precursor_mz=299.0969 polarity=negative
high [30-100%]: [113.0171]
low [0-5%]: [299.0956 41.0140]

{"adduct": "[M-H]-", "neutral_mass": "300.1045", "formula": "C15H16N4OS", "groups": "urea; benzene ring; indole; thiazole", "smiles": "CCn1cc(NC(=O)Nc2nc(C)cs2)c2ccccc21", "instrument": "Orbitrap ID-X", "collision_energy": "NCE 20%"}
